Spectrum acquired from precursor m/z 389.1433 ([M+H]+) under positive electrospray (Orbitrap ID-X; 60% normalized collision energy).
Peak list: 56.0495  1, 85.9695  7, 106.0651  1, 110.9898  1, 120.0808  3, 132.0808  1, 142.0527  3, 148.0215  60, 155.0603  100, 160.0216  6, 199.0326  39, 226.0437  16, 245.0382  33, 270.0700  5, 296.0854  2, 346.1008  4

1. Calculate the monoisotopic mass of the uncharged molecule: 388.1358
2. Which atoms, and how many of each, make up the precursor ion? C22H21N4OS+
3. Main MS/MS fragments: 226.0437 C12H8N3S+; 199.0326 C11H7N2S+; 155.0603 C10H7N2+
4. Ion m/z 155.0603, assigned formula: C10H7N2+
5. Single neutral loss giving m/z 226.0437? C10H13NO
6. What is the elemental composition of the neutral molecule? C22H20N4OS
7. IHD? 15
8. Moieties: amide, aniline nitrogen, benzene ring, indole, piperazine, thiazole
9. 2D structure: O=C(c1csc(-c2cc3ccccc3[nH]2)n1)N1CCN(c2ccccc2)CC1
